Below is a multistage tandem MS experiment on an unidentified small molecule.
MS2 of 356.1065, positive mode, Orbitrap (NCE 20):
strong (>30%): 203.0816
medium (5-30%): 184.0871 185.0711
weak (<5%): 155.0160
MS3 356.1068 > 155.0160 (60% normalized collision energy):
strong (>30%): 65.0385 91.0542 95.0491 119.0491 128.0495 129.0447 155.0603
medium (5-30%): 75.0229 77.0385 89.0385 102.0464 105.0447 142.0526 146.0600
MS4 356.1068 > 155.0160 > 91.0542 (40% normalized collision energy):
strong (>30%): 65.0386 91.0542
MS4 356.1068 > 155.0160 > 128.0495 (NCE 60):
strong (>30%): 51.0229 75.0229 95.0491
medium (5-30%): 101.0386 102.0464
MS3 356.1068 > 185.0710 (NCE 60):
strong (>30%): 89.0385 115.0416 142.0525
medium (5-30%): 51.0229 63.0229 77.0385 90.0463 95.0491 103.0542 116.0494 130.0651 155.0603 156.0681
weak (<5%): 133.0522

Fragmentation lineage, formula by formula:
C18H18N3O3S+ -(C11H11N3O)-> C7H7O2S+ -(O2S)-> C7H7+
C18H18N3O3S+ -(C7H9NO2S)-> C11H9N2O+
adduct	[M+H]+
formula	C18H17N3O3S
smiles	Cc1ccc(S(=O)(=O)NC(=O)c2cc(C)n(-c3ccccc3)n2)cc1
